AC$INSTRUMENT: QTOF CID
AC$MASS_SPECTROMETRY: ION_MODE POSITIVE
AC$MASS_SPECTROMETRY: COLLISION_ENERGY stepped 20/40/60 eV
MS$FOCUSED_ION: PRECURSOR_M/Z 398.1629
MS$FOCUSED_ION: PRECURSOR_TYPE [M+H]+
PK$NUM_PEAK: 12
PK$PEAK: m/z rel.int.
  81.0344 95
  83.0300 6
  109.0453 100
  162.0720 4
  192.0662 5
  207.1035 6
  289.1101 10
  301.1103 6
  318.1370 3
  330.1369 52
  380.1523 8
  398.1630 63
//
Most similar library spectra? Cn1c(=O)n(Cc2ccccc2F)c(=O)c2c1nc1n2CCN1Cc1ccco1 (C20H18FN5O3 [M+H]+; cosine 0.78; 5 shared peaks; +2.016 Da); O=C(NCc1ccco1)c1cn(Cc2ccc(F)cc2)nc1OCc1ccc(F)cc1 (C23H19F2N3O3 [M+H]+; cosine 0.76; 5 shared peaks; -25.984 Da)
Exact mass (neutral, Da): 397.1550
Empirical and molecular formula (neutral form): C20H20FN5O3
Class-specific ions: 109.0453 = fluorobenzyl
Molecular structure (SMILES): Cc1c(NC(=O)C2CC(=O)N(Cc3ccco3)C2)nnn1Cc1ccccc1F
